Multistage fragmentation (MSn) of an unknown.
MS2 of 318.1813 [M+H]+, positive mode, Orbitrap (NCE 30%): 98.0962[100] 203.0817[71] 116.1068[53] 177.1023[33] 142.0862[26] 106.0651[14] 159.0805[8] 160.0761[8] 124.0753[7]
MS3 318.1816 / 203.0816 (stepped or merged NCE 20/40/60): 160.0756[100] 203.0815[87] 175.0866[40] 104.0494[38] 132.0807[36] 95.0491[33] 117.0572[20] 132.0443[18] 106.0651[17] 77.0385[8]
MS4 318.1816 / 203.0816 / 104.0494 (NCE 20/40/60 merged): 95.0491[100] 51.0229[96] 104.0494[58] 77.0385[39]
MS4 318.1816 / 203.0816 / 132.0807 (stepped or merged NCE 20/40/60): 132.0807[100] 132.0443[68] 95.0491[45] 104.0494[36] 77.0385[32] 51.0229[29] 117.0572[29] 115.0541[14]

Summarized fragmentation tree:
C17H24N3O3+, minus C6H13NO gives C11H11N2O2+, minus C4H5NO2 gives C7H6N+
C17H24N3O3+, minus C6H13NO gives C11H11N2O2+, minus C2HNO2 gives C9H10N+
1. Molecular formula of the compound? C17H23N3O3
2. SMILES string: CC1(O)CCCN(C(=O)NC2CCN(c3ccccc3)C2=O)C1
